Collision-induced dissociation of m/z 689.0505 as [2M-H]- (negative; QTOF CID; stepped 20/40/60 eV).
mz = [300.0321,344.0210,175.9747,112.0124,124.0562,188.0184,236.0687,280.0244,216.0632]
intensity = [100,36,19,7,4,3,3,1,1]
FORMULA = C14H10F3NO4S
RDBE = 9
NAME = 2,4-difluoro-5-[(4-fluorophenyl)(methyl)sulfamoyl]benzoic acid
SMILES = CN(c1ccc(F)cc1)S(=O)(=O)c1cc(C(=O)O)c(F)cc1F
